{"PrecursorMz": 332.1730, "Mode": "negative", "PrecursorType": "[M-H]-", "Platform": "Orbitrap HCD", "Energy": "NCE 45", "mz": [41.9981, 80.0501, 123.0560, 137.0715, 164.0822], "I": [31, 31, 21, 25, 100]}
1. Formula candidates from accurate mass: C16H23N5O3 (+0.6 ppm), C12H27F3N3O2P (+2.9 ppm), C10H24N9O2P (+3.7 ppm), C14H28N3O4P (-4.4 ppm), C11H23F4N5O2 (+4.5 ppm); 14 CHNOPSFCl formulas within 5 ppm
2. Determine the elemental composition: C16H23N5O3
3. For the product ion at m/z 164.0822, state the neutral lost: C8H12N2O2
4. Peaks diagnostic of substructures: 41.9981 = cyanate
5. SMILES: CC1=NNC(=O)C1CCNC(=O)c1nn(C)c2c1CC(C)OC2C
